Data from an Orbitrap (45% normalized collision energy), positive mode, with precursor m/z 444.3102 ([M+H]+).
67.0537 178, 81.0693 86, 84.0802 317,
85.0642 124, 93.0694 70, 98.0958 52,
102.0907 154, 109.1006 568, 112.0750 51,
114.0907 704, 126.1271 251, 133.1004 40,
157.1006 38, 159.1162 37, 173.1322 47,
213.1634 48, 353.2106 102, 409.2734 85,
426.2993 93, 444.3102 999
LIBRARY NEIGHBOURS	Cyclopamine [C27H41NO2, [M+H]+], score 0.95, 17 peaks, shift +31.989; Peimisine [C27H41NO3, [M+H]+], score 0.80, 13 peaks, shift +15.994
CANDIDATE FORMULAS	C27H41NO4 (-1.4 ppm), C28H42FNS (+1.6 ppm), C20H38FN7O3 (+2.0 ppm), C22H44F3NO2S (-3.5 ppm), C20H38F5N5 (-4.1 ppm); 19 CHNOPSFCl formulas within 5 ppm
FORMULA	C27H41NO4
PRECURSOR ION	C27H42NO4+
FRAGMENTS	353.2106 C23H29O3+; 126.1271 C8H16N+; 114.0907 C6H12NO+; 109.1006 C8H13+; 102.0907 C5H12NO+; 85.0642 C5H9O+; 84.0802 C5H10N+; 67.0537 C5H7+
DIAGNOSTIC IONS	84.0802 = tetrahydropyridinium (piperidine type)
CLASS	Lipids and lipid-like molecules / Steroids and steroid derivatives
SMILES	CC1=C2C(O)C3C(CC(=O)C4CC(O)CCC43C)C2CCC12OC1CC(C)CNC1C2C
NAME	Yibeissine
